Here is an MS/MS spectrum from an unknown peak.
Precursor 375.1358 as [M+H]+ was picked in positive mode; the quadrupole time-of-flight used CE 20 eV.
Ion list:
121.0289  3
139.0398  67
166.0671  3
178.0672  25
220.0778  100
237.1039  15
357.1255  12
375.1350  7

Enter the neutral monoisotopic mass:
374.1278
What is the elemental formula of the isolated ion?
C19H20FN2O5+
For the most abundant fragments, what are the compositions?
357.1255 C19H18FN2O4+, 237.1039 C12H14FN2O2+, 220.0778 C12H11FNO2+, 178.0672 C10H9FNO+, 121.0289 C7H5O2+
Label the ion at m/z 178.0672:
C10H9FNO+
What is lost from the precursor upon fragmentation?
H2O (water) to 357.1255
Write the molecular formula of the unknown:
C19H19FN2O5
Double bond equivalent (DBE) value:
11
Contained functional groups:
carboxylic acid; amide; lactam; benzene ring; furan; aryl fluoride
Proposed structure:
Cc1oc(CNC(=O)CCN2C(=O)CCc3cc(F)ccc32)cc1C(=O)O
Assigned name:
5-{[3-(6-fluoro-2-oxo-1,2,3,4-tetrahydroquinolin-1-yl)propanamido]methyl}-2-methylfuran-3-carboxylic acid
